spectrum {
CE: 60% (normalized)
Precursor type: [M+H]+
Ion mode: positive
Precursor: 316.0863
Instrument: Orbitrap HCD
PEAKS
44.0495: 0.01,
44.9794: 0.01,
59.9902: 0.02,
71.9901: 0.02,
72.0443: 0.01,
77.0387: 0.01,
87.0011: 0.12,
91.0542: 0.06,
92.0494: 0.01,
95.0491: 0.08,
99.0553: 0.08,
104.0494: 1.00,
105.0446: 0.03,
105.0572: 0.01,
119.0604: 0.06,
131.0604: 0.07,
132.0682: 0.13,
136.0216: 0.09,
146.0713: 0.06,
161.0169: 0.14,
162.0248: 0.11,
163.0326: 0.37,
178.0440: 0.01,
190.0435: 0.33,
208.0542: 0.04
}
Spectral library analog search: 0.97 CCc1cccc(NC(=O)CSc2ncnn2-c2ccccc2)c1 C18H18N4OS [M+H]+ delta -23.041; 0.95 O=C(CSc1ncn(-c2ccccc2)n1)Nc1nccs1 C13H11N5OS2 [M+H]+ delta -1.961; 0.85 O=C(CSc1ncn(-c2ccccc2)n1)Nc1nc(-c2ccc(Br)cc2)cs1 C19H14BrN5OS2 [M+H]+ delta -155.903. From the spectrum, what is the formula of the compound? C14H13N5O2S. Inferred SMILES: Cc1cc(NC(=O)CSc2ncnn2-c2ccccc2)no1.
